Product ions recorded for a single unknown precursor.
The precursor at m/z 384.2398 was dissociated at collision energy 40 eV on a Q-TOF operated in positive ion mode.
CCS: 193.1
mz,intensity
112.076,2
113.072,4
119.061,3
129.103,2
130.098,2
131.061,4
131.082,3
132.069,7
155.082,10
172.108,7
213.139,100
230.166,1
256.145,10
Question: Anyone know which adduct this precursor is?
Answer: [M+H]+
Question: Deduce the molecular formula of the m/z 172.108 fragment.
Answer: C7H14N3O2+
Question: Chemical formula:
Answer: C21H29N5O2
Question: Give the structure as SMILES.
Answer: CC(=O)N1CC(CNC(=O)NC(c2nc3ccccc3[nH]2)C2CCCCC2)C1
